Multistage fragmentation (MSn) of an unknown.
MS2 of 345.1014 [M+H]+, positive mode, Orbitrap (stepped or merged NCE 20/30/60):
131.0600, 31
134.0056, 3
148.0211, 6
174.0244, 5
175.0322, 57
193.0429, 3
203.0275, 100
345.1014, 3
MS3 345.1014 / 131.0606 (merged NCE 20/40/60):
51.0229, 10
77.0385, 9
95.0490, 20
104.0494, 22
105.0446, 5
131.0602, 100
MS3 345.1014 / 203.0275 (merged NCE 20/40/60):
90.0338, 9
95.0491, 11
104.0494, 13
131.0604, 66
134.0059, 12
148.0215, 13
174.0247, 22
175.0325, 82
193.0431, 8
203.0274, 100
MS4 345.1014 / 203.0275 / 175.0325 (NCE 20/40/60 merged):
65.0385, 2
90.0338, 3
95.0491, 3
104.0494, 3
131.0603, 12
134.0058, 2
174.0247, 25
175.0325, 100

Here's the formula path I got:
C16H17N4O3S+, minus C8H10N2O3S gives C8H7N2+
C16H17N4O3S+, minus C6H10N2O2 gives C10H7N2OS+, minus CO gives C9H7N2S+
{"formula": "C16H16N4O3S", "smiles": "CCN(C(=O)c1cccc(Nc2nccs2)c1)C1CC(=O)NC1=O"}
